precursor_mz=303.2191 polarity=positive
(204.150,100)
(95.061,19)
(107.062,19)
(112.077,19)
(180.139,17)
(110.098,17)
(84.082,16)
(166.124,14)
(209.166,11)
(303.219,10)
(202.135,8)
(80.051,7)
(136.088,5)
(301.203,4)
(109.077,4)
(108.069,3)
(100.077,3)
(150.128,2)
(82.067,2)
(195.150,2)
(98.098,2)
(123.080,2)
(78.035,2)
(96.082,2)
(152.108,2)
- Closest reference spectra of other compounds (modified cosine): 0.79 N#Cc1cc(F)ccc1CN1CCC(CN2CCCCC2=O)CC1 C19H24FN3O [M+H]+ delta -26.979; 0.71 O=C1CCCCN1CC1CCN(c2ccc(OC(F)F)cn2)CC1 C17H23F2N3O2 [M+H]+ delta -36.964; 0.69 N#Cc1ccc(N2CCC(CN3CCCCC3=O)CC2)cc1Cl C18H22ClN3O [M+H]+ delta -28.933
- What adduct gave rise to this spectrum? [M+H]+
- Neutral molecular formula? C17H26N4O
- Annotate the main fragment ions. 204.150 C12H18N3+, 180.139 C11H18NO+, 112.077 C6H10NO+, 107.062 C6H7N2+, 95.061 C5H7N2+
- Which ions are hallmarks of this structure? 84.082 = tetrahydropyridinium (piperidine type)
- Which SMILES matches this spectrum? C1CC(CN2CCCCC2=O)CCN1Cc1ccnc(N)c1
- Chemical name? 1-({1-[(2-aminopyridin-4-yl)methyl]piperidin-4-yl}methyl)piperidin-2-one
- Instrument: Bruker timsTOF Pro 2
- Which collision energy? 40 eV
- CCS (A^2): 172.9
